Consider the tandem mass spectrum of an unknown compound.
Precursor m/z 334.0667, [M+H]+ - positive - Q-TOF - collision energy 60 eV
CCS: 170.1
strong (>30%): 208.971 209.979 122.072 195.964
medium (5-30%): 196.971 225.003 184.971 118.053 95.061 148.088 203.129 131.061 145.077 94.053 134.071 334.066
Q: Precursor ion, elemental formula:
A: C14H17BrN5+
Q: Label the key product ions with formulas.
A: 209.979 C8H7BrN2+; 208.971 C8H6BrN2+; 196.971 C7H6BrN2+; 195.964 C7H5BrN2+; 122.072 C6H8N3+
Q: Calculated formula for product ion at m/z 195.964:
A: C7H5BrN2+
Q: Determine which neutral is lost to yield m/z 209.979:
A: C6H10N3
Q: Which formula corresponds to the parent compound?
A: C14H16BrN5
Q: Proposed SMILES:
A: Cc1cc(N2CCCC(c3ncc(Br)cn3)C2)ncn1
